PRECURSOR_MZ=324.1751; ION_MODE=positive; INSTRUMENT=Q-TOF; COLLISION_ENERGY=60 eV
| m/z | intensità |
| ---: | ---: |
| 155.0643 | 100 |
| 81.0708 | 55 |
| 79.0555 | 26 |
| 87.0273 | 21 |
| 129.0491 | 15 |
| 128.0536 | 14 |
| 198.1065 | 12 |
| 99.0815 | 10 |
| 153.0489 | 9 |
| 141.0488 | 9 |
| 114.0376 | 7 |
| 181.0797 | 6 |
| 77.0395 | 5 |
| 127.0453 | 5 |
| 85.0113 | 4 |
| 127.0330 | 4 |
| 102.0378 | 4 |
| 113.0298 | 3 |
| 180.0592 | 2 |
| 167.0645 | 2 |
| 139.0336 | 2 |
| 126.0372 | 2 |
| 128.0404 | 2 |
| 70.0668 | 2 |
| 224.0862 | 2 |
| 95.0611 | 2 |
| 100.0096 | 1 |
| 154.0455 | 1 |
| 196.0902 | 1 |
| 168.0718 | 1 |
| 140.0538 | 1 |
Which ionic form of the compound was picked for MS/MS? [M+H]+
Which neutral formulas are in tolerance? C13H26FN3O3S (-0.2 ppm), C16H25N3O2S (+3.3 ppm), C18H26ClNO2 (+8.1 ppm); 27 CHNOPSFCl formulas within 10 ppm
What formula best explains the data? C16H25N3O2S
Top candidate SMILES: C1CCCC(O)(C(=O)N2CCN(c3nc(C)c(C)s3)CC2)C1
